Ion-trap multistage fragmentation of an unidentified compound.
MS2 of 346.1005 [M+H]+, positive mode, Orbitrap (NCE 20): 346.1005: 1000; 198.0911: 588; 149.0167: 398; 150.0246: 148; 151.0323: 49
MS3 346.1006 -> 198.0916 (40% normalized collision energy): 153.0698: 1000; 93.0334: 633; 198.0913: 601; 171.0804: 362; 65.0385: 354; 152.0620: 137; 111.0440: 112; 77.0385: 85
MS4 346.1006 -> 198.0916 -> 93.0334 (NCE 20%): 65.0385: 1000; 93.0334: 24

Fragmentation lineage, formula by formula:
C20H16N3OS+ -(C7H4N2S)-> C13H12NO+ -(C7H7N)-> C6H5O+
formula	C20H15N3OS
smiles	c1(Oc2ccccc2)cccc(C=NNc2nc3ccccc3s2)c1
